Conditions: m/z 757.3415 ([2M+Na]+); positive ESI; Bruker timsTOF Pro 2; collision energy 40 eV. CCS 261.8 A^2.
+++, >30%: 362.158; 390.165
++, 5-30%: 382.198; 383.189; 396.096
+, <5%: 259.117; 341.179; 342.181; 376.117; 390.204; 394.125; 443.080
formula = C18H21N7O2
groups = amide, benzene ring, piperidine
smiles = Cc1noc(C2CCN(C(=O)C(C)n3nnc(-c4ccccc4)n3)CC2)n1
